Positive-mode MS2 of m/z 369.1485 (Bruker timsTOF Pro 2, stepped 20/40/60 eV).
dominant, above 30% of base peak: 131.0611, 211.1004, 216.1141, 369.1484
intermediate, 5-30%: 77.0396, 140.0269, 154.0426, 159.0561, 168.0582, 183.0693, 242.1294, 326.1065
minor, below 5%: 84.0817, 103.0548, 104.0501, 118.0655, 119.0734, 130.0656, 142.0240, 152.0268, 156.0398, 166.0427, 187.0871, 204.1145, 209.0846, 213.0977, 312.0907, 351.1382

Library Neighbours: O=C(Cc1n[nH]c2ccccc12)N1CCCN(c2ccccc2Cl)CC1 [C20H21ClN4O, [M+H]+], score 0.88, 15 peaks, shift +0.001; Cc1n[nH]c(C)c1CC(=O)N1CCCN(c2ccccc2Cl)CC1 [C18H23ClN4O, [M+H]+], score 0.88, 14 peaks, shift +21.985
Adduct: [M+H]+
Formula: C20H21ClN4O
Diagnostic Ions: 77.0396 = phenyl
Smiles: N1(C(=O)Cc2ccc3cn[nH]c3c2)CCCN(c2ccccc2Cl)CC1
